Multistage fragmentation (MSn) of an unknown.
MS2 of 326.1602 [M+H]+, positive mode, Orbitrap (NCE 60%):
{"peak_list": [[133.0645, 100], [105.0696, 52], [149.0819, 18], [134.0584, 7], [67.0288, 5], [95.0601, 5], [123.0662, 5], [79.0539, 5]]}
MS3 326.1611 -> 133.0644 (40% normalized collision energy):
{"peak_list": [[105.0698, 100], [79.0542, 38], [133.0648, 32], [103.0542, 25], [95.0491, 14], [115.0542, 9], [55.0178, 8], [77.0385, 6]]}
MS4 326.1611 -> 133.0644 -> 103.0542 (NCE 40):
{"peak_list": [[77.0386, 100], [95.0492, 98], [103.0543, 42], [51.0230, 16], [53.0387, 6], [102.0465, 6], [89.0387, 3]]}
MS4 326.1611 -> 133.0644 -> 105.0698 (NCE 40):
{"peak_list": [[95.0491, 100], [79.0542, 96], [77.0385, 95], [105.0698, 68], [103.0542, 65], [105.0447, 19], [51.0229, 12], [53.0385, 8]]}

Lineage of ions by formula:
C17H20N5O2+ -(C8H11N5O)-> C9H9O+ -(CH2O)-> C8H7+
C17H20N5O2+ -(C8H11N5O)-> C9H9O+ -(CO)-> C8H9+
FORMULA	C17H19N5O2
SMILES	CCc1nn(C)c2n[nH]c(NC(=O)C3CCc4cccc(O)c43)c12
